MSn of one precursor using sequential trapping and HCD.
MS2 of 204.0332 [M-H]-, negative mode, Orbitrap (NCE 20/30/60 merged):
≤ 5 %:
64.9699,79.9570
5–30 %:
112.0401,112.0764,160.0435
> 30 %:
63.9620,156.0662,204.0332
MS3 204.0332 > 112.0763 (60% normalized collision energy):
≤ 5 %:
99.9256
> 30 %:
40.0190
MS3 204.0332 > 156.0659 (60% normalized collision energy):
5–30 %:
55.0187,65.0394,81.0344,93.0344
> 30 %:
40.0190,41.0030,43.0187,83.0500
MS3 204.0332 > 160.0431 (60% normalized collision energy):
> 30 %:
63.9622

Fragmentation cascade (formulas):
C7H10NO4S- -(CO3S)-> C6H10NO-
C7H10NO4S- -(OS)-> C7H10NO3-
C7H10NO4S- -(CO2)-> C6H10NO2S-
Formula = C7H11NO4S
Smiles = O=C(O)C12CCCN1S(=O)(=O)CC2
